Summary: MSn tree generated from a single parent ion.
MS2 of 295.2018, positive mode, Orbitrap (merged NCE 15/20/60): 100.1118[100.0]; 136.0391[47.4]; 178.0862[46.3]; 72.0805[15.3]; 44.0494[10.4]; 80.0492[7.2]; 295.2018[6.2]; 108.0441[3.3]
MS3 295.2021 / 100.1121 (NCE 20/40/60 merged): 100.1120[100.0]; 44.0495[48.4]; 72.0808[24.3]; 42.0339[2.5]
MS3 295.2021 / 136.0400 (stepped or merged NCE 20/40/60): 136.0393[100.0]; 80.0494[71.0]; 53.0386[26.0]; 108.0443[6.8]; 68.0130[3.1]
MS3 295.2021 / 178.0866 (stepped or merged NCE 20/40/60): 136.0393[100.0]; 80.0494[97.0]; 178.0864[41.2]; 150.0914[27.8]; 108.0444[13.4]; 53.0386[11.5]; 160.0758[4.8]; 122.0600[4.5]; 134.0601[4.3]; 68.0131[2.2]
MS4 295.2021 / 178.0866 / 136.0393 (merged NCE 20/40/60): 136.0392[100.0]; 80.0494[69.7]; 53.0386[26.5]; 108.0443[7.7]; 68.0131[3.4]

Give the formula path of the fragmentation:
C16H27N2O3+, minus C10H13NO3 gives C6H14N+
C16H27N2O3+, minus C9H21NO gives C7H6NO2+
C16H27N2O3+, minus C6H15NO gives C10H12NO2+, minus C3H6 gives C7H6NO2+
1. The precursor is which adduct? [M+H]+
2. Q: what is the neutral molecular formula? C16H26N2O3
3. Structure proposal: CCCOc1cc(N)ccc1C(=O)OCCN(CC)CC
4. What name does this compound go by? Propoxycaine
